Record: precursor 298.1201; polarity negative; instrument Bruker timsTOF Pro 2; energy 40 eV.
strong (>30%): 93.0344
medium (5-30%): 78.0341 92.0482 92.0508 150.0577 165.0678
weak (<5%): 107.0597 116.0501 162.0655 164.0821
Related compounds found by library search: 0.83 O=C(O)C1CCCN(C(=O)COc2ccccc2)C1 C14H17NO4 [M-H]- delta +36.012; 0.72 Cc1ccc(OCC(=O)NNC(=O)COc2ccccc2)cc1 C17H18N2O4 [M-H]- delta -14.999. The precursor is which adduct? [M-H]-. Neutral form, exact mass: 299.1270. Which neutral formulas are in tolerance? C16H17N3O3 (+1.3 ppm), C8H21N5O5S (+3.5 ppm), C10H18N7O2P (+4.7 ppm); 32 CHNOPSFCl formulas within 10 ppm. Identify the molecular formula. C16H17N3O3. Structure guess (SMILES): C(=O)(COc1ccccc1)NCC(=O)NCc1cccnc1. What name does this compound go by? 2-phenoxy-N-({[(pyridin-3-yl)methyl]carbamoyl}methyl)acetamide.
